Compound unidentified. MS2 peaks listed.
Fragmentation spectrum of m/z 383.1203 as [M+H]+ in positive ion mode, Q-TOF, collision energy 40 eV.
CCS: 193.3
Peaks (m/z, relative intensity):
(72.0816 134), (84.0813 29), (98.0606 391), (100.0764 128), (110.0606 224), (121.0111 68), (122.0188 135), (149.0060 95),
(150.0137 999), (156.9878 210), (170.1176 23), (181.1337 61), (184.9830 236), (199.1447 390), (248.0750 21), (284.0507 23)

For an [M+H]+ ion, the uncharged species has mass 383.1203 - 1.0073 = 382.1130 Da.
Accurate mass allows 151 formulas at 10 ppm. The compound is C18H23ClN2O3S (+3.2 ppm, 8 rings plus double bonds).
Main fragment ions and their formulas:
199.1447 C10H19N2O2+, loss of C8H5ClOS
184.9830 C8H6ClOS+, loss of C10H18N2O2
156.9878 C7H6ClS+, loss of C11H18N2O3
149.0060 C8H5OS+, loss of C10H19ClN2O2
122.0188 C7H6S+, loss of C11H18ClN2O3
110.0606 C6H8NO+, loss of C12H16ClNO2S
100.0764 C5H10NO+, loss of C13H14ClNO2S
98.0606 C5H8NO+, loss of C13H16ClNO2S
72.0816 C4H10N+, loss of C14H14ClNO3S
Explained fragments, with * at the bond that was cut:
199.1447 *N1CCCC(O)(C(=O)N2CCCC2)C1
184.9830 *C(=O)C1CC1c1ccc(Cl)s1
156.9878 *C1CC1c1ccc(Cl)s1
149.0060 *C(=O)C1CC1c1ccc(*)s1
Identification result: 1-[(1R,2R)-2-(5-chlorothiophen-2-yl)cyclopropanecarbonyl]-3-(pyrrolidine-1-carbonyl)piperidin-3-ol (C18H23ClN2O3S) with SMILES O=C(C1CC1c1ccc(Cl)s1)N1CCCC(O)(C(=O)N2CCCC2)C1.
